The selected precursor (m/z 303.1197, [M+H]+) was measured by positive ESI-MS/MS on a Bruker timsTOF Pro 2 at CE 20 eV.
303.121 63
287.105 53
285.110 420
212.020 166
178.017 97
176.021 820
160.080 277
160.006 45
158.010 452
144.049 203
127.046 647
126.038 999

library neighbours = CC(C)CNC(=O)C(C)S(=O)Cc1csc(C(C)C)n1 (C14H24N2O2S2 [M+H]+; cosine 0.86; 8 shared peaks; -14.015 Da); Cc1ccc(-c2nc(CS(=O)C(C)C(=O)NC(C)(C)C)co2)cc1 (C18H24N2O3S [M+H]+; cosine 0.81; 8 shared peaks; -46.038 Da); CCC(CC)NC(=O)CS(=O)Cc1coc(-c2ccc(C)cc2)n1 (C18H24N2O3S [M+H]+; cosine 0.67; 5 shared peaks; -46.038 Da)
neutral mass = 302.1123
formula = C13H22N2O2S2
neutral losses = H2O (water) to 285.110
smiles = CCc1nc(CS(=O)C(C)C(=O)NCC(C)C)cs1
